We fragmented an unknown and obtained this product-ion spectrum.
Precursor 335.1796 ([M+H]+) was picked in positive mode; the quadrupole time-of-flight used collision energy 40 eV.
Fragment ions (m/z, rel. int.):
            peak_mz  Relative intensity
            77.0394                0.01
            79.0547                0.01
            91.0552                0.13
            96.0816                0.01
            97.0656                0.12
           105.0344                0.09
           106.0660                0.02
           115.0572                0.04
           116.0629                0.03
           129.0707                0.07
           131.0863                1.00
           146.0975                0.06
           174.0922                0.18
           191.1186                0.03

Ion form [M+H]+; neutral M computed as 335.1796 - 1.0073 = 334.1723.
Within 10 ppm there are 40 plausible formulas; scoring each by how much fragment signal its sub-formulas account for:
C15H27FN2O3S -1.0 ppm, 100%
C18H26N2O2S +2.5 ppm, 100%
C15H24F2N2O4 +5.7 ppm, 100%
C18H23FN2O3 +9.1 ppm, 100%
In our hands C18H26N2O2S and C15H24F2N2O4 covered the product ions equally; we went with C18H26N2O2S (+2.5 ppm, RDBE 7).
Product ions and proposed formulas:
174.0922 C11H12NO+, loss of C7H15NOS
146.0975 C10H12N+, loss of C8H15NO2S
131.0863 C10H11+, loss of C8H16N2O2S
129.0707 C10H9+, loss of C8H18N2O2S
115.0572 C6H11S+, loss of C12H16N2O2
97.0656 C6H9O+, loss of C12H18N2OS
91.0552 C7H7+, loss of C11H20N2O2S; benzyl/tropylium
This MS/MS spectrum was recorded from CSC1(CNC(=O)N2CCCC2c2ccccc2)CCOCC1, which has the formula C18H26N2O2S.
Caveat: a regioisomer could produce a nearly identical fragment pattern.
